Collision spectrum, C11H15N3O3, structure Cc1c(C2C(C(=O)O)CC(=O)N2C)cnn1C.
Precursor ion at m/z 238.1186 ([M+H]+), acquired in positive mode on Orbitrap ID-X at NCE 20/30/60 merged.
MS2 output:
large, 30-100% | 70.0648 [C4H8N+] 135.0914 [C8H11N2+] 238.1184 [C11H16N3O3+]
medium, 5-30% | 56.0492 [C3H6N+] 58.0284 [C2H4NO+] 94.0647 [C6H8N+] 97.0757 [C5H9N2+] 107.0600 [C6H7N2+] 133.0756 [C8H9N2+] 142.0496 [C6H8NO3+] 161.0706 [C9H9N2O+] 163.0864 [C9H11N2O+] 192.1130 [C10H14N3O+] 194.1286 [C10H16N3O+] 220.1079 [C11H14N3O2+]
small, 0-5% | 42.0337 [C2H4N+] 108.0804 138.1022 [C7H12N3+] 149.0706 [C8H9N2O+] 179.0815 [C9H11N2O2+]
